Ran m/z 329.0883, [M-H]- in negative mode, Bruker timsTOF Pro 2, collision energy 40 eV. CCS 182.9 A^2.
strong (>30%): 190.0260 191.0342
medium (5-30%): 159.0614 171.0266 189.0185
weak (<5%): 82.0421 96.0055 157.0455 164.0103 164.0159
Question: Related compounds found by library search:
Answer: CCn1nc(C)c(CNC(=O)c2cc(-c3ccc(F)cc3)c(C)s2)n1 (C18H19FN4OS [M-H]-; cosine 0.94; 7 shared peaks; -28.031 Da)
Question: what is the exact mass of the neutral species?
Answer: 330.0951
Question: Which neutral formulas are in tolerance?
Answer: C16H15FN4OS (+1.6 ppm), C11H10F4N8 (-2.7 ppm), C13H19N2O6P (-7.6 ppm); 74 CHNOPSFCl formulas within 10 ppm
Question: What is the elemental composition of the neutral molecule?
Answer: C16H15FN4OS
Question: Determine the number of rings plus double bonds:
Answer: 11
Question: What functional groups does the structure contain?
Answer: amide; benzene ring; thiophene; aryl fluoride
Question: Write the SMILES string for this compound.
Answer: c1(C)sc(C(=O)NCc2ncnn2C)cc1-c1ccc(F)cc1
